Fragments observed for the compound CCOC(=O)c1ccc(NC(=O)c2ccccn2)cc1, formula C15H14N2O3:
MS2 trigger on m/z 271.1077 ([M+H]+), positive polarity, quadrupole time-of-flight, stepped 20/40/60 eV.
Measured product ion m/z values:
strong (>30%): 78.0341 [C5H4N+] 106.0291 [C6H4NO+] 253.0977 [C15H13N2O2+]
medium (5-30%): 120.0448 [C7H6NO+] 225.0664 [C13H9N2O2+] 271.1083 [C15H15N2O3+]
weak (<5%): 75.0230 [C6H3+]
